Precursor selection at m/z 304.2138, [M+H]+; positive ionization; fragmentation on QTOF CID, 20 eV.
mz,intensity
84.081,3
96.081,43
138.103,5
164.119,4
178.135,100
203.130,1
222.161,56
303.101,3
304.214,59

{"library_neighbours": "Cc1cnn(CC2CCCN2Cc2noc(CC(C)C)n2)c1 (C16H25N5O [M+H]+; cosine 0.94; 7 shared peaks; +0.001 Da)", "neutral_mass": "303.2059", "candidate_formulas": "C13H26FN5O2 (-1.7 ppm), C16H25N5O (+2.0 ppm), C14H30N3O2P (-3.4 ppm), C15H30ClN3O (-4.0 ppm); 8 CHNOPSFCl formulas within 10 ppm", "formula": "C16H25N5O", "fragments": "222.161 C12H20N3O+, 178.135 C10H16N3+, 96.081 C6H10N+", "smiles": "Cc1cnn(CC2CCCN2Cc2noc(C(C)(C)C)n2)c1"}
